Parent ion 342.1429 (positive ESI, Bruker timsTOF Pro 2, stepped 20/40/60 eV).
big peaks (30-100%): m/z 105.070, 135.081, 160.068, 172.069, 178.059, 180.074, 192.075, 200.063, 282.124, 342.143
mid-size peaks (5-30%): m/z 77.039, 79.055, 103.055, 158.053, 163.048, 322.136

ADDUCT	[M+H]+
NEUTRAL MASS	341.1351
FORMULA	C16H18F3N3O2
SMILES	Cc1cc(C)cc(OCC(=O)Nc2c(C(F)(F)F)c(C)nn2C)c1
